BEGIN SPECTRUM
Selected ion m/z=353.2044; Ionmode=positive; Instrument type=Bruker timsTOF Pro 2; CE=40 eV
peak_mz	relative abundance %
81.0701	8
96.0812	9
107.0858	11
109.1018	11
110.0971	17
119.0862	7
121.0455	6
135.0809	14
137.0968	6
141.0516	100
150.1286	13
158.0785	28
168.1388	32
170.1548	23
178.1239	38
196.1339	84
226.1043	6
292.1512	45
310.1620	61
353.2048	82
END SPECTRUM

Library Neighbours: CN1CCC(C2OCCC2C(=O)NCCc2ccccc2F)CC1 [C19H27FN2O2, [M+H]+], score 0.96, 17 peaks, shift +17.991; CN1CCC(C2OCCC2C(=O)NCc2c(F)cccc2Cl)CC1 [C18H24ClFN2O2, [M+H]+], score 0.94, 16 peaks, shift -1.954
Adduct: [M+H]+
Neutral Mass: 352.1962
Formula: C19H26F2N2O2
Fragments: 310.1620 C17H22F2NO2+; 292.1512 C17H20F2NO+; 196.1339 C11H18NO2+; 168.1388 C10H18NO+; 141.0516 C8H7F2+
Smiles: CN1CCC(C2OCCC2C(=O)NCCc2c(F)cccc2F)CC1
